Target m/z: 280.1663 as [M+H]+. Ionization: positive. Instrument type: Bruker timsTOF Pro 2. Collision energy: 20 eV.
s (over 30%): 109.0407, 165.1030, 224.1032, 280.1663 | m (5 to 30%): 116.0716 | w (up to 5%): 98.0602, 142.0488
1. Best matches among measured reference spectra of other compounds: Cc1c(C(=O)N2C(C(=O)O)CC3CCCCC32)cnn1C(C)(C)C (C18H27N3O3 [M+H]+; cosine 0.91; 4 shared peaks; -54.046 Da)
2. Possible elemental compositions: C11H22FN3O4 (-1.5 ppm), C14H21N3O3 (+2.6 ppm), C13H26ClNO3 (-3.9 ppm), C12H18FN7 (-6.3 ppm); 11 CHNOPSFCl formulas within 10 ppm
3. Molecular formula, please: C14H21N3O3
4. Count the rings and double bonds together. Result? 6
5. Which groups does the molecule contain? carboxylic acid; amide; pyrrolidine; pyrazole
6. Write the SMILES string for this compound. Cc1c(C(=O)N2CCC(C(=O)O)C2)cnn1C(C)(C)C
